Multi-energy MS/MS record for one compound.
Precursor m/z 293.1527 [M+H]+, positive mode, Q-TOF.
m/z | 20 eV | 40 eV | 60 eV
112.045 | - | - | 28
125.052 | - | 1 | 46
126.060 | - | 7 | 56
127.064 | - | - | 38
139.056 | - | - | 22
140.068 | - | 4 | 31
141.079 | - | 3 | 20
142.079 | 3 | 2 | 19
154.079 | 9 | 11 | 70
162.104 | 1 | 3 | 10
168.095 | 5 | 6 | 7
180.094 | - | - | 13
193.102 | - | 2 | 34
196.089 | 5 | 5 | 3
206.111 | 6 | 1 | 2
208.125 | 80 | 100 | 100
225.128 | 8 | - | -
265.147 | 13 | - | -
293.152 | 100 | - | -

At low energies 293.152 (C13H18FN6O+) dominates the spectrum; 208.125 (C11H15FN3+) does so at high energies.
Q: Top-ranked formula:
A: C13H17FN6O
Q: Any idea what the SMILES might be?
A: CCc1ncnc(N2CCC(O)(Cn3ccnn3)C2)c1F
